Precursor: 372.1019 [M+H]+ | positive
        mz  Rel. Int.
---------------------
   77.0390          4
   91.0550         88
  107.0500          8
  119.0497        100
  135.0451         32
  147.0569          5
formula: C18H17N3O4S
diagnostic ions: 91.0550 = benzyl/tropylium; 77.0390 = phenyl
groups: sulfonamide; benzene ring
smiles: Cc1ccc(-c2nnc(NS(=O)(=O)c3ccc4c(c3)CCO4)o2)c(C)c1
instrument: Bruker timsTOF Pro 2
collision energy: 60 eV
ccs: 191.8
